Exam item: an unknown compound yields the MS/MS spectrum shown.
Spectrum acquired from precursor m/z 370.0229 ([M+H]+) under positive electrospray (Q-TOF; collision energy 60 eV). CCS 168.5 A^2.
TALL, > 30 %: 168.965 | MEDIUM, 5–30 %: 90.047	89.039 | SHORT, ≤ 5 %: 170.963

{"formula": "C14H16BrN3O2S", "groups": "thioether, benzene ring, aryl bromide", "smiles": "O=c1[nH]nc(SCc2ccc(Br)cc2)n1CC1CCCO1"}
